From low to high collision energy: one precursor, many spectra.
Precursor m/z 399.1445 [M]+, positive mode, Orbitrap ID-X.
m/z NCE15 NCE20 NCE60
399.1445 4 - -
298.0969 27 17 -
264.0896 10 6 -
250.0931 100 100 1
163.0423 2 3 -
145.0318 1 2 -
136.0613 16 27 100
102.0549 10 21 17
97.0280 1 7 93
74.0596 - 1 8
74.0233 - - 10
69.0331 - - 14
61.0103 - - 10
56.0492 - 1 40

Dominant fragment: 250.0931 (C10H12N5O3+) at low energy, 136.0613 (C5H6N5+) at high energy.
Fragments: 298.0969 C11H16N5O3S+, 250.0931 C10H12N5O3+, 136.0613 C5H6N5+, 102.0549 C4H8NO2+, 97.0280 C5H5O2+, 69.0331 C4H5O+, 56.0492 C3H6N+
Formula: C15H23N6O5S+
Np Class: Carbohydrates > Nucleosides > Purine nucleos(t)ides
Smiles: OC1C(O)C(C[S+](C)CCC(N)C(=O)O)OC1n1cnc2c(N)ncnc21
Name: S-adenosyl-L-methionine
